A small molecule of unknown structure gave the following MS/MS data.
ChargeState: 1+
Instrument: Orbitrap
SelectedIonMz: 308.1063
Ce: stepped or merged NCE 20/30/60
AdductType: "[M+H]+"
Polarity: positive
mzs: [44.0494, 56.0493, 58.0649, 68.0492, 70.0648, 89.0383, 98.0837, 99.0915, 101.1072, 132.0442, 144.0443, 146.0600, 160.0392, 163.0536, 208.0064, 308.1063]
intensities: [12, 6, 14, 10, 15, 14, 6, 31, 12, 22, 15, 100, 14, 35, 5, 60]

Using [M+H]+, the arithmetic 308.1063 - 1.0073 gives 307.0990 Da for M.
Exam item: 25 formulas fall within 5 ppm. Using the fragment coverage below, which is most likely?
C14H17N3O3S -0.1 ppm, 100%
C12H11F2N7O -0.9 ppm, 90%
C14H15ClFN5 -3.2 ppm, 87%
C8H18N7O2PS +3.2 ppm, 98%
C9H12F3N7O2 -4.7 ppm, 89%
Fragment-based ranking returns C14H17N3O3S; error = -0.1 ppm, RDBE = 8.
Peak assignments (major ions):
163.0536 C5H11N2O2S+, loss of C9H7NO
146.0600 C9H8NO+, loss of C5H10N2O2S
144.0443 C9H6NO+, loss of C5H12N2O2S
99.0915 C5H11N2+, loss of C9H7NO3S
70.0648 C4H8N+, loss of C10H10N2O3S
58.0649 C3H8N+, loss of C11H10N2O3S
44.0494 C2H6N+, loss of C12H12N2O3S
Fragmentation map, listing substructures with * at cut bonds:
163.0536 *S(=O)(=O)N1CCCNCC1
146.0600 *c1cccc2c(=O)[nH]ccc12
144.0443 *c1cccc2c(=O)[nH]ccc12
99.0915 *N1CCCNCC1
Class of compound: Isoquinolones and derivatives
What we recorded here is Hydroxyfasudil, with formula C14H17N3O3S and SMILES c12cccc(S(=O)(=O)N3CCCNCC3)c1cc[nH]c2=O.
